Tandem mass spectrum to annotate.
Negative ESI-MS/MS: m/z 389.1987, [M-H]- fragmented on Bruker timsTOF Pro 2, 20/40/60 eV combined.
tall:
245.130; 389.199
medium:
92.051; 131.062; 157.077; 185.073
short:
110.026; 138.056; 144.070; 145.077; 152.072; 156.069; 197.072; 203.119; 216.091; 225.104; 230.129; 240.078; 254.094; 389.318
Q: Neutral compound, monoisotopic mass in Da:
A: 390.2056
Q: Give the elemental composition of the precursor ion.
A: C23H25N4O2-
Q: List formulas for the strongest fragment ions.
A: 245.130 C14H17N2O2-; 185.073 C11H9N2O-; 157.077 C10H9N2-; 131.062 C8H7N2-; 92.051 C6H6N-
Q: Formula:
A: C23H26N4O2
Q: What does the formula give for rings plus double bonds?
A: 13
Q: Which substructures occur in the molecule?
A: amide; lactam; benzene ring; imidazole
Q: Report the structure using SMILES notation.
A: CCN(C(=O)CCc1nc2c(C)cccc2[nH]1)C1CCN(c2ccccc2)C1=O
